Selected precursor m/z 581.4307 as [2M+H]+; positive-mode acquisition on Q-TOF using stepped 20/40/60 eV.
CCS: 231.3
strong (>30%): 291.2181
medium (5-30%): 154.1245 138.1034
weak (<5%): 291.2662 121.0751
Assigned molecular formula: C16H26N4O. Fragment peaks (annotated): 291.2181 C16H27N4O+; 154.1245 C9H16NO+; 138.1034 C7H12N3+. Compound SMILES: CC(CC(=O)N1CCCc2n[nH]cc2C1)C1CCCNC1.
